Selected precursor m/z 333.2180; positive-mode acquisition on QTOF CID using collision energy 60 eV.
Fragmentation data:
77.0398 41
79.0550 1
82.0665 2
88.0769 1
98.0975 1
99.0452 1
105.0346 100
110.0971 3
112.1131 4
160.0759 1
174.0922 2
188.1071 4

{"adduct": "[M+H]+", "formula": "C19H28N2O3", "smiles": "O=C(NC1CCN(CCOCC2CCCO2)CC1)c1ccccc1", "name": "N-(1-{2-[(oxolan-2-yl)methoxy]ethyl}piperidin-4-yl)benzamide"}
